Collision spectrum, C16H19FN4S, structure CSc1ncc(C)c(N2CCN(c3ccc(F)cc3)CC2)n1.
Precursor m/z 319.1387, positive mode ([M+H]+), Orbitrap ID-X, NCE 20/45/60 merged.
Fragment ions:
Large (> 30 %): 182.075 [C8H12N3S+] 319.139 [C16H20FN4S+]
Medium (5–30 %): 136.055 [C8H7FN+] 136.087 [C7H10N3+] 138.071 [C8H9FN+] 139.032 [C6H7N2S+] 166.043 [C7H8N3S+] 208.090 [C10H14N3S+]
